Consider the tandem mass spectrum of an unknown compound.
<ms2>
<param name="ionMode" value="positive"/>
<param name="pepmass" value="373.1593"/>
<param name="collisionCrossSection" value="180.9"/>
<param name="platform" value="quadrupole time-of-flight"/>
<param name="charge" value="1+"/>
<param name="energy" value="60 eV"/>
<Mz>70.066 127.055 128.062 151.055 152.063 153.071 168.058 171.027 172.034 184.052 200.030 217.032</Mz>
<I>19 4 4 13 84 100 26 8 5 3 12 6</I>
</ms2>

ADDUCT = [M+H]+
NEUTRAL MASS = 372.1508
PRECURSOR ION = C20H25N2O3S+
FRAGMENTS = 200.030 C12H8OS+; 153.071 C12H9+; 152.063 C12H8+; 151.055 C12H7+; 70.066 C4H8N+
DIAGNOSTIC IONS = 70.066 = pyrrolinium (proline/pyrrolidine immonium)
FORMULA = C20H24N2O3S
RDBE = 10
GROUPS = amide, sulfonamide, benzene ring, pyrrolidine
SMILES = CCCNC(=O)C1CCCN1S(=O)(=O)c1ccccc1-c1ccccc1
NAME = 1-{[1,1'-biphenyl]-2-sulfonyl}-N-propylpyrrolidine-2-carboxamide
